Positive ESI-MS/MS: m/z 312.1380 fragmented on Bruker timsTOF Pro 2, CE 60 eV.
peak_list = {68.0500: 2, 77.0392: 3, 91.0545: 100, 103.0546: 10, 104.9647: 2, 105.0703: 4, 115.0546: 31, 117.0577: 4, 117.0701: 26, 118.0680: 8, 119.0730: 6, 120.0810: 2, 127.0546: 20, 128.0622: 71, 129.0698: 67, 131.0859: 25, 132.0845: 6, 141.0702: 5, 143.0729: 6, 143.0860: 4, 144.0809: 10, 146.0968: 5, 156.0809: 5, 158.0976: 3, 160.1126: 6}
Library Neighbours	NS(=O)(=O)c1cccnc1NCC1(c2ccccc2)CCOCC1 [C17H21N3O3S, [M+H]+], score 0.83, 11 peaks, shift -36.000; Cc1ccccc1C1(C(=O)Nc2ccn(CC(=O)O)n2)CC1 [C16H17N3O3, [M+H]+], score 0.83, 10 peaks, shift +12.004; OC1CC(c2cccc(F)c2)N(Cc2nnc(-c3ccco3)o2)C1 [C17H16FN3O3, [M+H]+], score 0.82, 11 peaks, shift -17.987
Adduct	[M+H]+
Formula	C14H21N3O3S
Fragments	129.0698 C10H9+, 128.0622 C10H8+, 117.0701 C9H9+, 115.0546 C9H7+, 91.0545 C7H7+
Diagnostic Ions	91.0545 = benzyl/tropylium
Name	2-[(3R,4R)-3-(aminomethyl)-4-phenylpyrrolidin-1-yl]-N-methyl-2-oxoethane-1-sulfonamide
Smiles	CNS(=O)(=O)CC(=O)N1CC(CN)C(c2ccccc2)C1
